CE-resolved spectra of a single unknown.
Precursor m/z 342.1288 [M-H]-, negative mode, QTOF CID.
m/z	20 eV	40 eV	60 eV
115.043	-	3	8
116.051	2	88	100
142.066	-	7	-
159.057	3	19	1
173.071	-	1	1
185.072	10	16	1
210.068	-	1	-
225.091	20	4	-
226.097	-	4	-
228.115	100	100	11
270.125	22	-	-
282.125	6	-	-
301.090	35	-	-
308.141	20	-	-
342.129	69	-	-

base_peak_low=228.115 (C13H14N3O-); base_peak_high=116.051 (C8H6N-)
1. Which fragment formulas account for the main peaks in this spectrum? 301.090 C15H15N3O2S-, 270.125 C15H16N3O2-, 228.115 C13H14N3O-, 185.072 C11H9N2O-, 159.057 C9H7N2O-, 116.051 C8H6N-
2. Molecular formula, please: C18H21N3O2S
3. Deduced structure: C=CCSCC(=O)N1CCN(C(=O)c2cc3ccccc3[nH]2)CC1
4. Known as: 1-[4-(1H-indole-2-carbonyl)piperazin-1-yl]-2-(prop-2-en-1-ylsulfanyl)ethan-1-one
